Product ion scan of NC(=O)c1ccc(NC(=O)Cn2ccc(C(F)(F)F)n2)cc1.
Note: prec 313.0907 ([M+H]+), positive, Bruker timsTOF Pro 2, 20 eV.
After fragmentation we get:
106.066 3 "C7H8N+"; 120.045 6 "C7H6NO+"; 137.071 12 "C7H9N2O+"; 149.032 31 "C5H4F3N2+"; 149.071 2 "C8H9N2O+"; 252.075 6 "C12H9F3N3+"; 253.073 27 "C13H9N4O2+"; 270.083 3 "C12H11F3N3O+"; 273.079 100 "C13H10FN4O2+"; 293.085 5 "C13H11F2N4O2+"
295.082 15 "C13H10F3N4O+"; 296.064 31 "C13H9F3N3O2+"; 313.091 50 "C13H12F3N4O2+"
